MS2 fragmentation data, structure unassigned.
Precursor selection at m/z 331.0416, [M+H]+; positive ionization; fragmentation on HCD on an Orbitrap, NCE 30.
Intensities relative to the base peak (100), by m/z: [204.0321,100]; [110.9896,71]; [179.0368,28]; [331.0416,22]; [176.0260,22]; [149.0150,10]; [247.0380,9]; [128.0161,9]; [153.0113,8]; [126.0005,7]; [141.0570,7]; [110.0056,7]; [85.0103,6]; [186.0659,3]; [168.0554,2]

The [M+H]+ assignment implies a neutral mass of 331.0416 - 1.0073 = 330.0343 Da.
Taking C15H11ClN4OS from the 51 candidates at 5 ppm (+0.3 ppm error, RDBE 12).
Top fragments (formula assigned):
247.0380 C11H8ClN4O+, loss of C4H4S
204.0321 C10H7ClN3+, loss of C5H5NOS
179.0368 C9H8ClN2+, loss of C6H4N2OS
153.0113 C6H5N2OS+, loss of C9H7ClN2
128.0161 C5H6NOS+, loss of C10H6ClN3
126.0005 C5H4NOS+, loss of C10H8ClN3
110.9896 C5H3OS+, loss of C10H9ClN4
110.0056 C5H4NS+, loss of C10H8ClN3O
85.0103 C4H5S+, loss of C11H7ClN4O
Bond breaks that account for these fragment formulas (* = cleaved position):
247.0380 *C(=O)NN=Cc1cn[nH]c1-c1ccc(Cl)cc1
204.0321 *N=Cc1cn[nH]c1-c1ccc(Cl)cc1
179.0368 *c1cn[nH]c1-c1ccc(Cl)cc1
153.0113 *C=NNC(=O)c1cccs1
With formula C15H11ClN4OS, the structure that explains the spectrum is O=C(NN=Cc1cn[nH]c1-c1ccc(Cl)cc1)c1cccs1.
